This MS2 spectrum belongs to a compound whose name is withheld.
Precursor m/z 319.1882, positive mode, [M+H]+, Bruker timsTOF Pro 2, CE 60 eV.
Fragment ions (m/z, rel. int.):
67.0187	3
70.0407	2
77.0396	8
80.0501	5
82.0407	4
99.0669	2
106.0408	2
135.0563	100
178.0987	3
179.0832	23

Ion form [M+H]+; neutral M computed as 319.1882 - 1.0073 = 318.1809.
Accurate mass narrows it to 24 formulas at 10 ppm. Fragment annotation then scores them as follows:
C15H22N6O2 +1.6 ppm, 100%
C12H23FN6O3 -2.0 ppm, 100%
C13H27N4O3P -3.6 ppm, 100%
Fragment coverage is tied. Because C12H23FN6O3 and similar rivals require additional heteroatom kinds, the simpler C15H22N6O2 is chosen (+1.6 ppm; RDBE 8).
Observed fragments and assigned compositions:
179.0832 C9H11N2O2+, loss of C6H12N4
135.0563 C7H7N2O+, loss of C8H16N4O
82.0407 C3H4N3+, loss of C12H19N3O2
Portions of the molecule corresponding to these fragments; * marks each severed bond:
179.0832 *C(=O)c1n[nH]c2c1CC(C)OC2C
82.0407 *Cc1nncn1*
Taken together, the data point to n1[nH]c2c(c1C(=O)NCc1nncn1C(C)C)CC(C)OC2C (C15H22N6O2).
Isomeric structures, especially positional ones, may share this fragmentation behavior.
